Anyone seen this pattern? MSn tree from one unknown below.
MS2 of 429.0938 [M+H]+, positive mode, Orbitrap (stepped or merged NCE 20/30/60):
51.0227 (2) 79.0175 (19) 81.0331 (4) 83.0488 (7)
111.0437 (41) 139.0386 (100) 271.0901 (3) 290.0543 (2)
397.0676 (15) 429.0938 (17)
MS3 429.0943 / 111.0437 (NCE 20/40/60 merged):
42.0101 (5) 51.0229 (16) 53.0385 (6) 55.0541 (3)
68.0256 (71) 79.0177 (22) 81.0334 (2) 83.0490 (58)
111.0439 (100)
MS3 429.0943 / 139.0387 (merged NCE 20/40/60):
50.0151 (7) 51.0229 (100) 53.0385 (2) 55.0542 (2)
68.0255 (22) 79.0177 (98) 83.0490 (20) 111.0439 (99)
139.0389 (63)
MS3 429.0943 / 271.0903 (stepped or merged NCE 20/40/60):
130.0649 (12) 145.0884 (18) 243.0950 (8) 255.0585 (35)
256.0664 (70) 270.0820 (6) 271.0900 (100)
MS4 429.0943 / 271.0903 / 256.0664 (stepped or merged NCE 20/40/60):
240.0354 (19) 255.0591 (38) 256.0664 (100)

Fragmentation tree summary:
C21H21N2O4S2+, minus C15H14N2O2S2 gives C6H7O2+
C21H21N2O4S2+, minus C14H14N2OS2 gives C7H7O3+
C21H21N2O4S2+, minus C6H6O3S gives C15H15N2OS+, minus CH3 gives C14H12N2OS+
Elemental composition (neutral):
C21H20N2O4S2
Tentative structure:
COC(=O)c1ccc(CSc2nc3c(c(=O)n2-c2cc(C)cc(C)c2)SCC3)o1
